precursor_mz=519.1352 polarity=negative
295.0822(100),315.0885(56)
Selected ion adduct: [M+Cl]-
Candidate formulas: C24H23F3N6S (+0.2 ppm), C28H25ClN4O2 (-1.7 ppm), C29H20N6O2 (+2.1 ppm), C18H34Cl2F3N2O3P (+4.5 ppm), C16H28F4N2O10 (-4.6 ppm); 178 CHNOPSFCl formulas within 5 ppm
From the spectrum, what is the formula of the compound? C24H23F3N6S
Structure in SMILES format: Cc1c(CN2CCC(Nc3ncnc4sc(CC(F)(F)F)cc34)CC2)ccc2[nH]c(C#N)cc12
Instrument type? Orbitrap ID-X
Collision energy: 60% (normalized)
